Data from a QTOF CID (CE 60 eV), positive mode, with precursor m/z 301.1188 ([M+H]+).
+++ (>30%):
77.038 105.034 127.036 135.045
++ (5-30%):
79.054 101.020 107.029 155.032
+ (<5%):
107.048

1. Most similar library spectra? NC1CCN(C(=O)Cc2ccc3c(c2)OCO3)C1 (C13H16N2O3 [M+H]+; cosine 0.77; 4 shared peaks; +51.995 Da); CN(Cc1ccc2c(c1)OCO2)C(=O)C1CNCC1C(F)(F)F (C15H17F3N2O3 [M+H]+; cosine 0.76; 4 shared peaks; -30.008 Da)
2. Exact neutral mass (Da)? 300.1110
3. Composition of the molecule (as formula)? C16H16N2O4
4. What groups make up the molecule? phenol; urea; benzene ring
5. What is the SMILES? O=C(NCc1cccc(O)c1)NCc1ccc2c(c1)OCO2
